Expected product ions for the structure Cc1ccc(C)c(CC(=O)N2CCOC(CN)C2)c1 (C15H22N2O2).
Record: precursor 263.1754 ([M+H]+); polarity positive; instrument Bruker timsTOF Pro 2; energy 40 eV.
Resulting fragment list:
74.0610[59] C3H8NO+
88.0765[63] C4H10NO+
91.0549[117] C7H7+
100.0765[92] C5H10NO+
103.0552[21] C8H7+
104.0621[23] C8H8+
117.0706[42] C9H9+
117.1027[64] C5H13N2O+
119.0861[1000] C9H11+
CCS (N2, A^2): 159.9
